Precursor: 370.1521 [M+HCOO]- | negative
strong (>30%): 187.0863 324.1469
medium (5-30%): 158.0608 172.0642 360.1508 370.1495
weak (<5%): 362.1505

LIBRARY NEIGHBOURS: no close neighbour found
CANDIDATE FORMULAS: C17H19N5O2 (+0.1 ppm), C13H24FNO7 (+0.7 ppm), C12H19F4N5O (+4.1 ppm), C11H21F2N5O4 (-7.0 ppm); 28 CHNOPSFCl formulas within 10 ppm
FORMULA: C17H19N5O2
NAME: 1-[(2-methoxyquinolin-4-yl)methyl]-3-[(1-methyl-1H-pyrazol-4-yl)methyl]urea
SMILES: n1cc(CNC(=O)NCc2cc(OC)nc3ccccc23)cn1C
INSTRUMENT: Bruker timsTOF Pro 2
COLLISION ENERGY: stepped 20/40/60 eV
CCS: 193.4
